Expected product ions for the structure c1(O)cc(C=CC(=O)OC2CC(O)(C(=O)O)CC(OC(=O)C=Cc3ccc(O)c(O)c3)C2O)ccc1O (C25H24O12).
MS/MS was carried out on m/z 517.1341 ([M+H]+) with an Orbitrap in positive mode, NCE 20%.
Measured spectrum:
peak 163.0392 100 / peak 319.0821 6 / peak 499.1239 5
